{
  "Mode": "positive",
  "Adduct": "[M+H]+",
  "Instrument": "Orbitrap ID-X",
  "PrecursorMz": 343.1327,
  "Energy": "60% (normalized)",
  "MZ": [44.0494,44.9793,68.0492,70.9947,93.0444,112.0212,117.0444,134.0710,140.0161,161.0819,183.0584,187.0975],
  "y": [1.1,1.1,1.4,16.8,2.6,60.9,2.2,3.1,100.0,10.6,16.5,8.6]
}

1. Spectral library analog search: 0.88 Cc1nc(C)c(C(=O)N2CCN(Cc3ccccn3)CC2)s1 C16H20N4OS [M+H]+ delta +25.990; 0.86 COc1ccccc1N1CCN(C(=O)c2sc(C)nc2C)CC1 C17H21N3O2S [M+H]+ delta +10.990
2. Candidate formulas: C16H18N6OS (-2.5 ppm), C17H24Cl2N2O (-3.3 ppm), C13H27O6PS (-3.4 ppm); 39 CHNOPSFCl formulas within 5 ppm
3. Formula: C16H18N6OS
4. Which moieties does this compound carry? amide; thiazole; pyrimidine
5. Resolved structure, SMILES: Cc1nc(C)c(C(=O)NCCNc2cc(-n3cccc3)ncn2)s1
